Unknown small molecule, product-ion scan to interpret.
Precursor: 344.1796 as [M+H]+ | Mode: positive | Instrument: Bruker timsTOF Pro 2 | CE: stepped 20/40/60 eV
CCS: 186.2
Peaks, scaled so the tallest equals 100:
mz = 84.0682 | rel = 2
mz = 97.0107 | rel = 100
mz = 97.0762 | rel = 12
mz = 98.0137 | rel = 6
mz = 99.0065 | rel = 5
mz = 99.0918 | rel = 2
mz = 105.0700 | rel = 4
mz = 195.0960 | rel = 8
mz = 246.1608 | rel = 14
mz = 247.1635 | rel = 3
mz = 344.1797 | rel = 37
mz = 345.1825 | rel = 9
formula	C19H25N3OS
smiles	Cc1ccc(CNC(=O)CN2CCN(Cc3cccs3)CC2)cc1
